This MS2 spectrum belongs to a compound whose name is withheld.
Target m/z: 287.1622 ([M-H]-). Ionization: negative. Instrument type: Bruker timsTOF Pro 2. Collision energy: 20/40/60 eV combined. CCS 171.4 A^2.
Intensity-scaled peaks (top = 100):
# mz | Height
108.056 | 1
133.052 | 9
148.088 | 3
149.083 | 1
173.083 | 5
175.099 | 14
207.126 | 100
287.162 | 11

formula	C14H20N6O
groups	methoxy; tertiary amine; pyrrolidine; pyrazole
smiles	n1[nH]c(C2CC(OC)CN2Cc2ccn[nH]2)nc1C1CC1
